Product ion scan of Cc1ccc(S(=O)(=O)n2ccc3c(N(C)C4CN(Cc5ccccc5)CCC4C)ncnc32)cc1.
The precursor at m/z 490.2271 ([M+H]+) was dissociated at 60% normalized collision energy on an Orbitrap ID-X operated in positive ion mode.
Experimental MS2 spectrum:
idx	mz	Abundance %	ion
1	91.054	46	C7H7+
2	96.080	2	C6H10N+
3	173.082	100	C9H9N4+
4	174.090	5	C9H10N4+
5	187.098	3	C10H11N4+
6	188.143	11	C13H18N+
7	201.113	11	C11H13N4+
8	215.129	8	C12H15N4+
9	244.155	2	C13H18N5+
